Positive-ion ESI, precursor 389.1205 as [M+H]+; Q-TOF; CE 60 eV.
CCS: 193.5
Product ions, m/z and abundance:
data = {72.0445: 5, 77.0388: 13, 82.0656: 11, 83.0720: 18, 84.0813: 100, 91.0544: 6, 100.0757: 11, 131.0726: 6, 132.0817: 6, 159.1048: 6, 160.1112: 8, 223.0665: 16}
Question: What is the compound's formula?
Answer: C16H24N2O5S2
Question: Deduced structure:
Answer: O=S(=O)(c1ccc(S(=O)(=O)N2CCC(CO)C2)cc1)N1CCCCC1
